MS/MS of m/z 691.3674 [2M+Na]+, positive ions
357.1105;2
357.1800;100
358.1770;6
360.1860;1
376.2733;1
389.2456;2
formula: C18H26N2O4
instrument: Bruker timsTOF Pro 2
collision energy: 60 eV
ccs: 261.6
